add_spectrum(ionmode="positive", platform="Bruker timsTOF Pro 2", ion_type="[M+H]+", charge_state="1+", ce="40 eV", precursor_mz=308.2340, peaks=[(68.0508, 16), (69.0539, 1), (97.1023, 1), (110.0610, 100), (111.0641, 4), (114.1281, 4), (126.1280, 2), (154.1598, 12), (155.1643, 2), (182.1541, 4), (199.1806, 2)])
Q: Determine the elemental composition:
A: C17H29N3O2
Q: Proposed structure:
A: Cc1noc(C)c1CNC(C)(C)C(=O)NCC1CCCCC1
